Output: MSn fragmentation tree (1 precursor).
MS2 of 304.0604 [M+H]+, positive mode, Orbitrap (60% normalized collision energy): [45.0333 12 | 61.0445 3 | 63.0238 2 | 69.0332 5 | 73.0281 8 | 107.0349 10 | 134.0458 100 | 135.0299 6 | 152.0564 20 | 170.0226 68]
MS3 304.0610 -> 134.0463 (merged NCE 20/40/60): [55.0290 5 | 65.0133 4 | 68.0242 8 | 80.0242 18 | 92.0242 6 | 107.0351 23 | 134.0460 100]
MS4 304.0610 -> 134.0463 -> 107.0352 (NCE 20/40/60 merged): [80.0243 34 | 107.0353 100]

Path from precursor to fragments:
C10H12ClFN5O3+ -(C5H8ClFO3)-> C5H4N5+ -(CHN)-> C4H3N4+
Formula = C10H11ClFN5O3
Smiles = OC1C(CO)OC(n2cnc3c(N)nc(Cl)nc32)C1F
Name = Clofarabine
